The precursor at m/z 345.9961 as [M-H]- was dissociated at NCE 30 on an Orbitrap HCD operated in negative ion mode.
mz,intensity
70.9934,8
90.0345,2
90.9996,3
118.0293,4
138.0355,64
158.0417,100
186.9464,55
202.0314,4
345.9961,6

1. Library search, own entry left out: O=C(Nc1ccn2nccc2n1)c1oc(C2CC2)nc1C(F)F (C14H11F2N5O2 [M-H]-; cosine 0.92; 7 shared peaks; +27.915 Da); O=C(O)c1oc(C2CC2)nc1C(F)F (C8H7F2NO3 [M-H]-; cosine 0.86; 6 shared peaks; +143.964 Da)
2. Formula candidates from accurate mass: C13H9Cl2F2N3O2 (-1.8 ppm), C13H5N3O9 (+2.3 ppm), C11H10FN3O5S2 (-3.5 ppm), C9H9F4N3O3S2 (+3.5 ppm); 57 CHNOPSFCl formulas within 5 ppm
3. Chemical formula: C13H9Cl2F2N3O2
4. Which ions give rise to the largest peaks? 186.9464 C6HCl2N2O-; 118.0293 C7H4NO-
5. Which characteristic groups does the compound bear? amide; pyridine; aryl chloride
6. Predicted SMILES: O=C(Nc1ncc(Cl)cc1Cl)c1oc(C2CC2)nc1C(F)F
